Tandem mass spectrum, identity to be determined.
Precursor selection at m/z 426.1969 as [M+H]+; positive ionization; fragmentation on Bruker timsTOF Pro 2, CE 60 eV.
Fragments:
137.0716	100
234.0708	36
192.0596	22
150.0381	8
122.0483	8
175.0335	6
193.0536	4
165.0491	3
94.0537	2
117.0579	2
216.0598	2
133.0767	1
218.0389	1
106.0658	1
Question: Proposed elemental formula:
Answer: C22H27N5O2S
Question: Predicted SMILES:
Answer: CC(=O)Nc1ccc(-c2csc(NC(=O)c3cc(C(C)C)n(C(C)(C)C)n3)n2)cc1
